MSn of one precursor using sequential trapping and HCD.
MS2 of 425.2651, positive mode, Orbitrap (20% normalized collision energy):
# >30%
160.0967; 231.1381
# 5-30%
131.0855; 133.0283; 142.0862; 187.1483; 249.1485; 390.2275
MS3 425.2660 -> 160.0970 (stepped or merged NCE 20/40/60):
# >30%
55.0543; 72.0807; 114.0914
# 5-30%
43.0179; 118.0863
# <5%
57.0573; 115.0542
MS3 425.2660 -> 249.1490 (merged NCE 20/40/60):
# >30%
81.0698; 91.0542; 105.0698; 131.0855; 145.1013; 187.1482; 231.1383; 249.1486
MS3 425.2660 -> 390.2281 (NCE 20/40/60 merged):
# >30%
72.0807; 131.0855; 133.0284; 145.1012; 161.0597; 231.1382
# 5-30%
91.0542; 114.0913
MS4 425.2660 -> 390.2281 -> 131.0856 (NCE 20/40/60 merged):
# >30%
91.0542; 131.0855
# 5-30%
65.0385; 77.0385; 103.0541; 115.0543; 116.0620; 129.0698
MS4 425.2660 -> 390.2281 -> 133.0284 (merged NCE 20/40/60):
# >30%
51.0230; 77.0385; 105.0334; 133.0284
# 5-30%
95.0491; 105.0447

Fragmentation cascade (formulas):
C22H37N2O6+ -(C15H23NO3)-> C7H14NO3+
C22H37N2O6+ -(C7H16N2O3)-> C15H21O3+
C22H37N2O6+ -(H5NO)-> C22H32NO5+ -(C12H21NO5)-> C10H11+
C22H37N2O6+ -(H5NO)-> C22H32NO5+ -(C14H27NO3)-> C8H5O2+
Adduct: [M+NH4]+
Formula: C22H33NO6
Np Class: Terpenoids; Sesquiterpenoids
Smiles: CC(=O)NC(C(=O)OC1CCC(C)(C)C2CC=C3C(=O)OCC3(O)C12C)C(C)C
Name: Berkedrimane B
